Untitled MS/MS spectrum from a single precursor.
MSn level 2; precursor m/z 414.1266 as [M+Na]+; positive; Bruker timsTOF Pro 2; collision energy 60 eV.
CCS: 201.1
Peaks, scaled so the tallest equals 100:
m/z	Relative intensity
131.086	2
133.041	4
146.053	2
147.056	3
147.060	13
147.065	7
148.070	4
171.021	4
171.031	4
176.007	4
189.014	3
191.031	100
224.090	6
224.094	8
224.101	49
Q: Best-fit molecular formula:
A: C19H22FN3O3S
Q: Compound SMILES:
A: C1(OCC(N)=O)CCN(CC(=O)NC(c2ccc(F)cc2)c2cccs2)C1
